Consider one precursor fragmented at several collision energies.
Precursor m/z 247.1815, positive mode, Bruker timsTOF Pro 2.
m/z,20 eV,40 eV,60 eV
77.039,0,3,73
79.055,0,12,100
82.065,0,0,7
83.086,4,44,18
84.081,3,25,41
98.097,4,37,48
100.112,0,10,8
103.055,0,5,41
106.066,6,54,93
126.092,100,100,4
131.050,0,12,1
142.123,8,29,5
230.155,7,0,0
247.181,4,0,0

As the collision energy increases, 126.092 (C7H12NO+) gives way to 79.055 (C6H7+) as the dominant ion.
- Precursor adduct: [M+H]+
- Which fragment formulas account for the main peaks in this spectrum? 142.123 C8H16NO+; 131.050 C9H7O+; 126.092 C7H12NO+; 106.066 C7H8N+; 103.055 C8H7+; 98.097 C6H12N+; 84.081 C5H10N+; 83.086 C6H11+
- Empirical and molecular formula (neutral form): C15H22N2O
- Enter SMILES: CC1CCCN(C(=O)CC(N)c2ccccc2)C1
